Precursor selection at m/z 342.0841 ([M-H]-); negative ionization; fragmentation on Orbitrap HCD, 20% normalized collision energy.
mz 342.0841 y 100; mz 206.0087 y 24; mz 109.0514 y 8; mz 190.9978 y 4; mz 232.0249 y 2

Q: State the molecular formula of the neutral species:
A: C13H15F2N5O2S
Q: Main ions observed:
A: 206.0087 C7H6F2NO2S-, 190.9978 C7H5F2O2S-, 109.0514 C4H5N4-
Q: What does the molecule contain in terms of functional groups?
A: sulfonamide; benzene ring; piperazine
Q: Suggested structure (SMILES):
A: O=S(=O)(c1cccc(C(F)F)c1)N1CCN(c2ncn[nH]2)CC1
